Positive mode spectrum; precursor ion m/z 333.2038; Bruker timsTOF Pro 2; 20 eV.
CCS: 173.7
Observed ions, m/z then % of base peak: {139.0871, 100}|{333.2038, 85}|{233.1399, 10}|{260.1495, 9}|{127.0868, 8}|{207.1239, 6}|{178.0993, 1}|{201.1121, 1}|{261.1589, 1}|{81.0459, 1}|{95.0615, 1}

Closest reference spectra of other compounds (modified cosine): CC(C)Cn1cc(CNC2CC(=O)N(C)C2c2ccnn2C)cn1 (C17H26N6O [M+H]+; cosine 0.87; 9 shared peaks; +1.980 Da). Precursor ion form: [M+H]+. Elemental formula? C16H24N6O2. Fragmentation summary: 260.1495 C13H18N5O+; 233.1399 C12H17N4O+; 207.1239 C10H15N4O+; 139.0871 C7H11N2O+; 127.0868 C6H11N2O+. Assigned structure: COCCn1cc(CNC2CC(=O)N(C)C2c2ccnn2C)cn1.
